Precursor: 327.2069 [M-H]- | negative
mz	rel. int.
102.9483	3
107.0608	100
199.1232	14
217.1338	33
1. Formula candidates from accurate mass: C17H32ClF3 (-0.9 ppm), C10H26F2N8O2 (-1.5 ppm), C20H28N2O2 (-2.7 ppm), C11H30FN6O2P (-3.1 ppm), C13H28N8S (-4.8 ppm); 10 CHNOPSFCl formulas within 5 ppm
2. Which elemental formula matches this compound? C20H28N2O2
3. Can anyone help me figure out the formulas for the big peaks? 217.1338 C13H17N2O-, 199.1232 C13H15N2-, 107.0608 C6H7N2-
4. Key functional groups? amide; benzene ring
5. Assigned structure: c1cccc(NC(=O)C2CCCCC2)c1NC(=O)C1CCCCC1
6. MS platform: Orbitrap ID-X
7. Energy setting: NCE 60
